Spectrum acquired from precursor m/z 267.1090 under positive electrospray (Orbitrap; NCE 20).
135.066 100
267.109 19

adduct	[M+H]+
formula	C11H14N4O4
class	Nucleosides, nucleotides, and analogues > Pyrrolopyrimidine nucleosides and nucleotides
name	tubercidin
smiles	Nc1ncnc2c1ccn2C1OC(CO)C(O)C1O
reported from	Streptomyces tubercidicus, Plectonema radiosum and 2 more
